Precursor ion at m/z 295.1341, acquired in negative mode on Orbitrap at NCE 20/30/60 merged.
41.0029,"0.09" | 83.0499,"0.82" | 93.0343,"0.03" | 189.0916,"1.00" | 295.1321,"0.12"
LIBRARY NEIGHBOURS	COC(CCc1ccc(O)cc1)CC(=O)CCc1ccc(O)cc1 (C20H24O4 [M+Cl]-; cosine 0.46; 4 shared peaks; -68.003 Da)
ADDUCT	[M-H]-
FORMULA	C19H20O3
FRAGMENTS	189.0916 C12H13O2-, 93.0343 C6H5O-, 83.0499 C5H7O-, 41.0029 C2HO-
CLASS	Linear diarylheptanoids
NAME	Platyphyllenone
SMILES	O=C(C=CCCc1ccc(O)cc1)CCc1ccc(O)cc1
MAIN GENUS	Alnus
